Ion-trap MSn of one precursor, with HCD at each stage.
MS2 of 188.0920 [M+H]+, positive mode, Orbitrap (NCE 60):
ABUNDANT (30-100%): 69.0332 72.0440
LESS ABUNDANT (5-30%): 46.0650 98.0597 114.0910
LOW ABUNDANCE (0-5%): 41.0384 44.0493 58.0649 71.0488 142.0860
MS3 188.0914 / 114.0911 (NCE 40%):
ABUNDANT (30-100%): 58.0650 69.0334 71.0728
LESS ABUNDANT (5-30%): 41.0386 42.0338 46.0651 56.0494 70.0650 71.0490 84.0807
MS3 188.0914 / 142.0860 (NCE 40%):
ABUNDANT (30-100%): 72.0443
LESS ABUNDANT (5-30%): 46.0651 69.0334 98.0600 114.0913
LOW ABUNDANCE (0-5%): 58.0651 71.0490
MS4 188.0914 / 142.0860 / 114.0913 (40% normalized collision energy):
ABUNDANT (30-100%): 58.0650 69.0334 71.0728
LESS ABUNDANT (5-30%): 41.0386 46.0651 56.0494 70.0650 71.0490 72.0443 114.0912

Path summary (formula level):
C8H14NO4+, minus C2H2O3 gives C6H12NO+
C8H14NO4+, minus CH2O2 gives C7H12NO2+, minus CO gives C6H12NO+
{"formula": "C8H13NO4", "smiles": "CN(C)C(=O)C1CCC(C(=O)O)O1"}
